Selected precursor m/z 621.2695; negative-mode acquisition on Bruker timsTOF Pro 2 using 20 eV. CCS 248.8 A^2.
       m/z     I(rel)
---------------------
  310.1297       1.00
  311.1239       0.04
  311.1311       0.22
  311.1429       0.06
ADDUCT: [2M-H]-
NEUTRAL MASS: 311.1369
FORMULA: C15H21NO6
FRAGMENTS: 310.1297 C15H20NO6-
